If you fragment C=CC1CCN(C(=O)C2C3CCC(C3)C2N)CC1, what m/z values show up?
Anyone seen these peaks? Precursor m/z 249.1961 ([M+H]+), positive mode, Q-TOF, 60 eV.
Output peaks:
mz | 65.0386 | 67.0545 | 68.0502 | 70.0651 | 72.0451 | 77.0391 | 79.0547 | 80.0500 | 81.0581 | 81.0703 | 82.0653 | 83.0855 | 91.0545 | 93.0704 | 94.0651 | 95.0854 | 96.0445 | 96.0811 | 110.0966 | 112.1124
rel. int. | 7 | 42 | 6 | 15 | 59 | 100 | 24 | 9 | 3 | 9 | 13 | 11 | 73 | 30 | 37 | 20 | 5 | 13 | 11 | 61
ann | C5H5+ | C5H7+ | C4H6N+ | C4H8N+ | C3H6NO+ | C6H5+ | C6H7+ | C5H6N+ | C5H7N+ | C6H9+ | C5H8N+ | C6H11+ | C7H7+ | C7H9+ | C6H8N+ | C7H11+ | C5H6NO+ | C6H10N+ | C7H12N+ | C7H14N+
Collision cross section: 160.6
